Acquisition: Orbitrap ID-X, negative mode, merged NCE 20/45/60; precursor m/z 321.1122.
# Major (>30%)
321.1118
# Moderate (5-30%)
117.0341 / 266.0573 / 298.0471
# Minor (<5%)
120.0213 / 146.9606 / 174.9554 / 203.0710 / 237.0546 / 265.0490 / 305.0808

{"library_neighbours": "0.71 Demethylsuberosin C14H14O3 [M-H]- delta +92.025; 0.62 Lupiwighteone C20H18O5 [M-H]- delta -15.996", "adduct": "[M-H]-", "formula": "C20H18O4", "precursor_ion": "C20H17O4-", "class": "Flavones", "np_class": "Shikimates and Phenylpropanoids / Flavonoids / Flavones", "smiles": "CC(C)=CCc1cc2c(=O)cc(-c3ccc(O)cc3)oc2cc1O", "name": "Licoflavone A", "main_genus": "Glycyrrhiza"}
